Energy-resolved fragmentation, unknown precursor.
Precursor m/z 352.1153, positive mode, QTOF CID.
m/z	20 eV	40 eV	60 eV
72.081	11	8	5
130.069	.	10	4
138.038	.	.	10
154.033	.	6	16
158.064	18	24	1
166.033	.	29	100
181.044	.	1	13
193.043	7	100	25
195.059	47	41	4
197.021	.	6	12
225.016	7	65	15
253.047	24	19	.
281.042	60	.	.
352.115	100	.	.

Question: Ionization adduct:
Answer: [M+H]+
Question: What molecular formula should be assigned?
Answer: C16H21N3O2S2
Question: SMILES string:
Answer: Cc1sc2nc(CSC(C)C(=O)N3CCCC3)[nH]c(=O)c2c1C
